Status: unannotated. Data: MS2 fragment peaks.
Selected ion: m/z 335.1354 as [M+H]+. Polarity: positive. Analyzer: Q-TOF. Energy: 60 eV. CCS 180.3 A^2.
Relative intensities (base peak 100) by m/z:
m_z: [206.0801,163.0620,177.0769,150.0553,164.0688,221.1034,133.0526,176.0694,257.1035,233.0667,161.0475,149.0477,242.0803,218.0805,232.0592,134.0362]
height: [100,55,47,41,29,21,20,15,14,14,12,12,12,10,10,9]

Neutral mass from [M+H]+: 335.1354 - 1.0073 = 334.1281 Da.
Neutral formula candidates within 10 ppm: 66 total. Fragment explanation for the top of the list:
C15H18N4O5 +1.2 ppm, 100%
C16H14N8O -2.8 ppm, 97%
C13H15FN8O2 -6.2 ppm, 100%
Rather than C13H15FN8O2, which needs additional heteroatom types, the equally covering C15H18N4O5 is selected (+1.2 ppm, RDBE 9).
Annotated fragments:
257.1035 C13H13N4O2+, loss of C2H6O3
233.0667 C10H9N4O3+, loss of C5H10O2
221.1034 C10H13N4O2+, loss of C5H6O3
177.0769 C8H9N4O+, loss of C7H10O4
149.0477 C6H5N4O+, loss of C9H14O4
Substructures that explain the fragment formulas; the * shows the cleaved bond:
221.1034 *Nc1nnc(-c2ccc(OC)cc2OC)[nH]1
This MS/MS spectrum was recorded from c1cc(OC)cc(OC)c1-c1nnc(NC(=O)CCC(=O)OC)[nH]1, which has the formula C15H18N4O5.
